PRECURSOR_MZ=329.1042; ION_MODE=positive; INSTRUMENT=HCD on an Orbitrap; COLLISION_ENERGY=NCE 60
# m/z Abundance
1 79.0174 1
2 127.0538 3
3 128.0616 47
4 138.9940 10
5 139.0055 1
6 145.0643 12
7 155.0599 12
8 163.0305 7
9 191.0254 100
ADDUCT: [M+H]+
FORMULA: C18H17ClN2O2
SMILES: Clc1ccc(-c2ccc(CNCCOc3ccccn3)o2)cc1
